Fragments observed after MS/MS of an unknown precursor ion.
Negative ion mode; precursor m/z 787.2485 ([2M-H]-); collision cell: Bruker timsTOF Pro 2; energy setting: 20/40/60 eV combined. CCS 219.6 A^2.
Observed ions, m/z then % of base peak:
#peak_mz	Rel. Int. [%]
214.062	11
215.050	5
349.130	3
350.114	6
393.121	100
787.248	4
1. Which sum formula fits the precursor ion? C40H35N8O10-
2. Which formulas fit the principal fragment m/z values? 393.121 C20H17N4O5-; 350.114 C19H16N3O4-; 214.062 C11H8N3O2-
3. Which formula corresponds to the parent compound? C20H18N4O5
4. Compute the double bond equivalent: 14
5. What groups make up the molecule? amide; lactam; methoxy; benzene ring
6. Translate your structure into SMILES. COc1ccc(N2CC(C(=O)Nc3ccc(-c4noc(=O)[nH]4)cc3)CC2=O)cc1
